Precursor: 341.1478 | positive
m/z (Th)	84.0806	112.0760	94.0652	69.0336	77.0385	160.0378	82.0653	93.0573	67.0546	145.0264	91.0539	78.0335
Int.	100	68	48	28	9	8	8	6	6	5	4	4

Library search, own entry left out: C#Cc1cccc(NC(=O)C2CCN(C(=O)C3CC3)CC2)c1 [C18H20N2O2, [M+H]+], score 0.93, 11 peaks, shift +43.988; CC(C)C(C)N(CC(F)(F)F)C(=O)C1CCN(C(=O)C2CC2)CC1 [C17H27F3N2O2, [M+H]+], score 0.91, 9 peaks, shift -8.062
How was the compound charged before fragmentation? [M+H]+
What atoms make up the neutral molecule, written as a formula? C17H19F3N2O2
MS2 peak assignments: 160.0378 C7H5F3N+; 112.0760 C6H10NO+; 94.0652 C6H8N+; 93.0573 C6H7N+; 84.0806 C5H10N+; 82.0653 C5H8N+; 77.0385 C6H5+; 69.0336 C4H5O+
Marker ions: 84.0806 = tetrahydropyridinium (piperidine type); 77.0385 = phenyl
Inferred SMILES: O=C(Nc1cccc(C(F)(F)F)c1)C1CCN(C(=O)C2CC2)CC1
Which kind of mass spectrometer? Bruker timsTOF Pro 2
Collision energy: 60 eV
CCS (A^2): 179.9
